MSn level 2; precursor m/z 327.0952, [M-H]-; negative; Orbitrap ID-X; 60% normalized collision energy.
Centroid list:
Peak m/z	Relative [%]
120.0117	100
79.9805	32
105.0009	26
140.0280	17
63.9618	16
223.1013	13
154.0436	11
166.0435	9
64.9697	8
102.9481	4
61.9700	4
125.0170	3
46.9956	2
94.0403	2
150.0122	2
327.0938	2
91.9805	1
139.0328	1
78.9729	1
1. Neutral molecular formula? C13H20N4O2S2
2. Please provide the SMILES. CSc1nccc(N2CCCC(NS(=O)(=O)C3CC3)C2)n1
3. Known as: N-{1-[2-(methylsulfanyl)pyrimidin-4-yl]piperidin-3-yl}cyclopropanesulfonamide
